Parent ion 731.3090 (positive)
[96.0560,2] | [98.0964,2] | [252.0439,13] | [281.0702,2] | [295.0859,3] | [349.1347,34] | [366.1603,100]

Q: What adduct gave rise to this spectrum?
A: [2M+H]+
Q: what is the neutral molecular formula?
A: C16H23N5O3S
Q: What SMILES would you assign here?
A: C1(CN)CCCCN1S(=O)(=O)c1ccc(OCc2ncnn2C)cc1
Q: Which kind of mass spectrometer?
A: Bruker timsTOF Pro 2
Q: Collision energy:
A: stepped 20/40/60 eV
Q: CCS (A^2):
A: 279.6
